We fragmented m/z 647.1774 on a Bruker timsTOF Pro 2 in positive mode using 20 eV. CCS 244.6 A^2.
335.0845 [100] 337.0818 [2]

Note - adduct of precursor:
[2M+Na]+
What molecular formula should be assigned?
C14H17FN2O3S
Elemental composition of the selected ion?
C28H34F2N4NaO6S2+
